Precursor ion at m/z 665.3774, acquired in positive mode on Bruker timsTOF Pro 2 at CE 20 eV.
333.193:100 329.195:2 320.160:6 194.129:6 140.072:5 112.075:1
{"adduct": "[2M+H]+", "formula": "C17H24N4O3", "fragments": "333.193 C17H25N4O3+, 194.129 C10H16N3O+, 140.072 C7H10NO2+", "groups": "amide, piperidine, pyrrolidine", "smiles": "CC(=O)N1CCCC1C(=O)N1CCC(c2noc(C3CC3)n2)CC1"}
